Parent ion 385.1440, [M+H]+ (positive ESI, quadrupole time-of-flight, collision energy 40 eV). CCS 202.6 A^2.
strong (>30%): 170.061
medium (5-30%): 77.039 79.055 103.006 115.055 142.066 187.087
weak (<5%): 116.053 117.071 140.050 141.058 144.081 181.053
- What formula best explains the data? C20H21ClN4O2
- SMILES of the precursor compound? N#CC1(c2ccc(C(=O)NC3CC(Cn4cc(Cl)cn4)CC3O)cc2)CC1
